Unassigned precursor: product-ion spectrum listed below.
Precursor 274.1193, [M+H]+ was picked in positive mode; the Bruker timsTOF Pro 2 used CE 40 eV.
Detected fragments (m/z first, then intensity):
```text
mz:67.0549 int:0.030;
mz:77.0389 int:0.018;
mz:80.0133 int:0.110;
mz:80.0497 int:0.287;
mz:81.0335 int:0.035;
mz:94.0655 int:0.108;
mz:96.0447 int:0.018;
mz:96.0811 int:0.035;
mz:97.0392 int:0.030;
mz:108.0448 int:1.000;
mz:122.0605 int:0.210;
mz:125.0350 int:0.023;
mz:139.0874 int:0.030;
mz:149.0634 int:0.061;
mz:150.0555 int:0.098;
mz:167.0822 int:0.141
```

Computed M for [M+H]+: 274.1193 - 1.0073 = 273.1120
Neutral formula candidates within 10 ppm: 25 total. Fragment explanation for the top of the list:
C11H16FN3O4 -1.7 ppm, 95%
C14H15N3O3 +2.5 ppm, 95%
C11H19N3O3S -9.8 ppm, 97%
Rather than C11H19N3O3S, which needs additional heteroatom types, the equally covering C14H15N3O3 is selected (+2.5 ppm, RDBE 9).
Annotated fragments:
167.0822 C8H11N2O2+, loss of C6H5NO
150.0555 C8H8NO2+, loss of C6H8N2O
139.0874 C7H11N2O+, loss of C7H5NO2
122.0605 C7H8NO+, loss of C7H8N2O2
108.0448 C6H6NO+, loss of C8H10N2O2
96.0811 C6H10N+, loss of C8H6N2O3
94.0655 C6H8N+, loss of C8H8N2O3
80.0497 C5H6N+, loss of C9H10N2O3
80.0133 C4H2NO+, loss of C10H14N2O2
Conclusion: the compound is O=C(NCc1ncccc1O)c1onc2c1CCCC2, formula C14H15N3O3.
